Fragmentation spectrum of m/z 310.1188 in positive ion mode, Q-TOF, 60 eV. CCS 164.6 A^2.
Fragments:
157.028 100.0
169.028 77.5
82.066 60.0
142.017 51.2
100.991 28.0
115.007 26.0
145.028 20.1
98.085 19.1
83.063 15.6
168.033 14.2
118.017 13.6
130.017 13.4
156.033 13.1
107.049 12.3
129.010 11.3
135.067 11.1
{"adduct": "[M+H]+", "neutral_mass": "309.1105", "formula": "C12H16ClN7O", "precursor_ion": "C12H17ClN7O+", "groups": "tertiary amine; piperazine; pyrimidine; aryl chloride", "smiles": "C1CN(c2ncnc(N)c2Cl)CC(c2nc(C)no2)N1C"}
